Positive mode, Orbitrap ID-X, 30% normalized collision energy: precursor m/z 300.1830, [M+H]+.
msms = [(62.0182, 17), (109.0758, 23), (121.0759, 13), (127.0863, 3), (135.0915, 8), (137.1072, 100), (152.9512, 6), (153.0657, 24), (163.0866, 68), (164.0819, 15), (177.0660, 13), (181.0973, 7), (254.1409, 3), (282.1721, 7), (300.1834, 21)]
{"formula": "C16H21N5O", "precursor_ion": "C16H22N5O+", "fragments": "163.0866 C9H11N2O+; 137.1072 C8H13N2+; 109.0758 C6H9N2+", "smiles": "CCCc1nccnc1NC(=O)c1cc(C2CC2)nn1CC"}
